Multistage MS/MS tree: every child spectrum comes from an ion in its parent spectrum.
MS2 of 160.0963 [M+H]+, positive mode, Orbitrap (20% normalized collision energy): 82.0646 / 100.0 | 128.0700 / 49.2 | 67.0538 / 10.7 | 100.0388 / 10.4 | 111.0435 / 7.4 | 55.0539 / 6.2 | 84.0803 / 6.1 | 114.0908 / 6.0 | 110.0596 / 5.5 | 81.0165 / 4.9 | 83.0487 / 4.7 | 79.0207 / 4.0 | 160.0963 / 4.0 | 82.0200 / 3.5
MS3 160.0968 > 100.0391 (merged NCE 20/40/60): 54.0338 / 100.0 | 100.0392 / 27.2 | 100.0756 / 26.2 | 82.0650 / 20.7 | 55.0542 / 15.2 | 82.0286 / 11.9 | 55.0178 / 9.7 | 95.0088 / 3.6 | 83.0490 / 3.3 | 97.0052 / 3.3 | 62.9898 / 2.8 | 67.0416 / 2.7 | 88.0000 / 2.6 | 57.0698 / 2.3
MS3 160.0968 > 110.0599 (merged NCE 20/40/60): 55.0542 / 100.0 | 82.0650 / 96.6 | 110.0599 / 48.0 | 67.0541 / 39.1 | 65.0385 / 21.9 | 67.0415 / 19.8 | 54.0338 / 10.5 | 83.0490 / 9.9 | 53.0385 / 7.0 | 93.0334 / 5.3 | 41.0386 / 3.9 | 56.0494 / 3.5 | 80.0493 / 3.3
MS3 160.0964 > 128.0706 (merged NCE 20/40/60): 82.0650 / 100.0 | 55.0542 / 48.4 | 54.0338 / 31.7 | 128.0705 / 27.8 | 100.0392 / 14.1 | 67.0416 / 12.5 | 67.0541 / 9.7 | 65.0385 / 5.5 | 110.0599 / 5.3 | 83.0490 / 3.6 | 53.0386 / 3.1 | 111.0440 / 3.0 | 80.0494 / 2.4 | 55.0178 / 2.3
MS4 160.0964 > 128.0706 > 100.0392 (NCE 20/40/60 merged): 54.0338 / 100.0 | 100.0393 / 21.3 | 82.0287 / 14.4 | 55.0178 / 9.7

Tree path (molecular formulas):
C7H14NO3+ -(C3H8O)-> C4H6NO2+
C7H14NO3+ -(CH6O2)-> C6H8NO+
C7H14NO3+ -(CH4O)-> C6H10NO2+ -(C2H4)-> C4H6NO2+
Assigned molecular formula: C7H13NO3. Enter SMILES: COC1(C(N)C(=O)O)CCC1.
